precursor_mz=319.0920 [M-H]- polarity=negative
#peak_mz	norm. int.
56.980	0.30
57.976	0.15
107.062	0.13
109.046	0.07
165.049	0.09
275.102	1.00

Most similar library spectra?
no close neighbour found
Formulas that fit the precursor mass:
C16H17FN2O2S (-0.6 ppm), C13H15F3N2O4 (+2.8 ppm), C9H17FN8S2 (-2.8 ppm), C10H23Cl2FN4S (-3.7 ppm); 35 CHNOPSFCl formulas within 5 ppm
Top-ranked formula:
C16H17FN2O2S
Elemental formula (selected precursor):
C16H16FN2O2S-
Fragmentation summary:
275.102 C15H16FN2S-, 165.049 C8H9N2S-, 109.046 C7H6F-
Structural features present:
carboxylic acid, tertiary amine, benzene ring, pyrrolidine, thiazole, aryl fluoride
SMILES:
O=C(O)c1csc(CN2CCCC2Cc2ccc(F)cc2)n1
Instrument:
Orbitrap ID-X, MSn scans merged into one pseudo-MS2
CE:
NCE 20/30/40/60 merged
